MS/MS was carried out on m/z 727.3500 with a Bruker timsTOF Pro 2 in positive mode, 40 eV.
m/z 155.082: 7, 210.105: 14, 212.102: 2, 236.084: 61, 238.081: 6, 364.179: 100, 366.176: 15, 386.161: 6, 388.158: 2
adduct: [2M+H]+
formula: C19H26ClN3O2
smiles: CN1CC(CNC(=O)N2CCC(C)(c3cccc(Cl)c3)CC2)CC1=O
